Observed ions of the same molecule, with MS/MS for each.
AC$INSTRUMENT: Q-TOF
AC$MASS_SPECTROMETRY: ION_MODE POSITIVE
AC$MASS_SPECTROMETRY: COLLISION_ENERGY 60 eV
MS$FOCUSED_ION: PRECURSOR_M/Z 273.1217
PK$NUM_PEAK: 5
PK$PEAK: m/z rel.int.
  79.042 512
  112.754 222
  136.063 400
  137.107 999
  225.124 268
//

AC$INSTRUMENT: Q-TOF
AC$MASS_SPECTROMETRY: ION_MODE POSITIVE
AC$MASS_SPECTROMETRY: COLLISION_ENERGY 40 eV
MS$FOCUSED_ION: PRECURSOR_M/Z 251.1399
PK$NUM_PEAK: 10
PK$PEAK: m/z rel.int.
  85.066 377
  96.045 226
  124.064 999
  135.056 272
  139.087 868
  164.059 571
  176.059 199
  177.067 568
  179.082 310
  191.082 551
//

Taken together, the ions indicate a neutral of 250.1325 from 273.1217 as [M+Na]+; 250.1326 from 251.1399 as [M+H]+.
Question: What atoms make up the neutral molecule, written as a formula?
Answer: C13H18N2O3
Question: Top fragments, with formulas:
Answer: from the [M+H]+ precursor, 191.082 C10H11N2O2+; 177.067 C9H9N2O2+; 164.059 C8H8N2O2+; 139.087 C7H11N2O+; 124.064 C6H8N2O+
Question: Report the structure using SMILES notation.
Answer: COc1cccnc1N(C)C(=O)C1CCCCO1
Question: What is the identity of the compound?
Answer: N-(3-methoxypyridin-2-yl)-N-methyloxane-2-carboxamide
